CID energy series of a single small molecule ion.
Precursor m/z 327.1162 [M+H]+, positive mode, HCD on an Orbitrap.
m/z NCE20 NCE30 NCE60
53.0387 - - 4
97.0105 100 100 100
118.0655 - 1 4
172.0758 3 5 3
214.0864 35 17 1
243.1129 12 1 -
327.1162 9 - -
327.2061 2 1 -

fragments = 243.1129 C14H15N2O2+, 214.0864 C13H12NO2+, 97.0105 C5H5S+
formula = C18H18N2O2S
name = 3-[3-(4-METHYLPHENYL)-1,2-OXAZOL-4-YL]-N-[(THIOPHEN-2-YL)METHYL]PROPANAMIDE
smiles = Cc1ccc(-c2nocc2CCC(=O)NCc2cccs2)cc1
